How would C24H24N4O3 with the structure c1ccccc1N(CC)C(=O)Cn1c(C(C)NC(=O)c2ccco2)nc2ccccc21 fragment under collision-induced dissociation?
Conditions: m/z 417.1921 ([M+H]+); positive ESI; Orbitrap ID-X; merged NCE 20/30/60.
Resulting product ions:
91.054 16 C7H7+
106.065 13 C7H8N+
134.060 7 C8H8NO+
134.096 35 C9H12N+
157.076 18 C10H9N2+
162.091 14 C10H12NO+
306.160 100 C19H20N3O+
417.192 63 C24H25N4O3+
